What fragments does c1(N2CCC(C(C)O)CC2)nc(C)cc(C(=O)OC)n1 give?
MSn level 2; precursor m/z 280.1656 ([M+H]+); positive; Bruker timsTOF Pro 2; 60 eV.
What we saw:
Mz 67.0297 rel 17
Mz 77.0394 rel 16
Mz 79.0297 rel 96
Mz 80.0502 rel 15 ion C5H6N+
Mz 91.0547 rel 13 ion C7H7+
Mz 92.0500 rel 13 ion C6H6N+
Mz 93.0456 rel 12 ion C5H5N2+
Mz 93.0705 rel 12 ion C7H9+
Mz 95.0861 rel 15 ion C7H11+
Mz 107.0608 rel 15 ion C6H7N2+
Mz 108.0562 rel 26 ion C5H6N3+
Mz 120.0561 rel 100 ion C6H6N3+
CCS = 168.6
